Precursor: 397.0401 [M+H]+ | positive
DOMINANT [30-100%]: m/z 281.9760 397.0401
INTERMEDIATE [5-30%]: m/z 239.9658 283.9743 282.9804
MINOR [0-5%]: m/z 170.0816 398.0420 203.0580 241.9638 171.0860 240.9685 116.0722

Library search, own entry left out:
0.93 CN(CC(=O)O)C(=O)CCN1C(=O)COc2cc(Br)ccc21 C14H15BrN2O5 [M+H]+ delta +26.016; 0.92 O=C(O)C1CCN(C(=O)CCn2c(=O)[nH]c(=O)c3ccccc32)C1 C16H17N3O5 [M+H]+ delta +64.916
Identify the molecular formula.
C16H17BrN2O5
Report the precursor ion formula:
C16H18BrN2O5+
Propose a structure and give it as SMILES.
O=C(O)C1CCN(C(=O)CCN2C(=O)COc3cc(Br)ccc32)C1
Name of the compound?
1-[3-(7-bromo-3-oxo-3,4-dihydro-2H-1,4-benzoxazin-4-yl)propanoyl]pyrrolidine-3-carboxylic acid
MS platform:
Bruker timsTOF Pro 2
Collision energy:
20 eV
CCS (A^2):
184.8
